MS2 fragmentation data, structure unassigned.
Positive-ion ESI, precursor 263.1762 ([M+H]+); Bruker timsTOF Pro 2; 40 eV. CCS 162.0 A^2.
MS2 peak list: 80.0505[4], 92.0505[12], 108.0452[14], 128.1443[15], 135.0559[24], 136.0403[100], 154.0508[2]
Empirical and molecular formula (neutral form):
C15H22N2O2
What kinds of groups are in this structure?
amide; pyridine
Annotated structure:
CCC1CCCCCN1C(=O)c1cncc(C)c1O
